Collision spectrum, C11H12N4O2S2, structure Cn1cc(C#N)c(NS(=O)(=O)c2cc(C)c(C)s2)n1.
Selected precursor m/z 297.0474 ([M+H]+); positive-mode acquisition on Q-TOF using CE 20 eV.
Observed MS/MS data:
tall (30-100%): 111.0268 [C6H7S+]	112.0345 [C6H8S+]	135.0672	174.9889 [C6H7O2S2+]	200.1063	231.0705	233.0860	297.0482 [C11H13N4O2S2+]. medium (5-30%): 97.0113 [C5H5S+]	121.0513 [C5H5N4+]	127.0220	185.0137 [C5H5N4O2S+]	199.0984	218.0625. short (0-5%): 113.0222	114.0308	129.0373	176.9848	205.0786.
Collision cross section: 169.1
